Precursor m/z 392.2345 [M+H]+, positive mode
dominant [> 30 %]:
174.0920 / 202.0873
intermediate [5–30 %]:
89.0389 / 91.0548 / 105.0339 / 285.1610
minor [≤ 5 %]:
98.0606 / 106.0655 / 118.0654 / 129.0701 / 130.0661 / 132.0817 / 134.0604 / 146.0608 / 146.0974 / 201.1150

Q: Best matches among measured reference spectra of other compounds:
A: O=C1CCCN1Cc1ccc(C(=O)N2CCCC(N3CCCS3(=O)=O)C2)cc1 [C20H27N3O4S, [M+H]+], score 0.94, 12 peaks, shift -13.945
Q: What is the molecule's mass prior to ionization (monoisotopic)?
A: 391.2260
Q: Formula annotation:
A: C24H29N3O2
Q: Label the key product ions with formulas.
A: 285.1610 C17H21N2O2+, 202.0873 C12H12NO2+, 174.0920 C11H12NO+, 91.0548 C7H7+, 89.0389 C7H5+
Q: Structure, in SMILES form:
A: CN(CC1CCCN1C(=O)c1ccc(CN2CCCC2=O)cc1)c1ccccc1
Q: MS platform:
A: Bruker timsTOF Pro 2
Q: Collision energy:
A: 60 eV
Q: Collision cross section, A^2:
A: 207.5
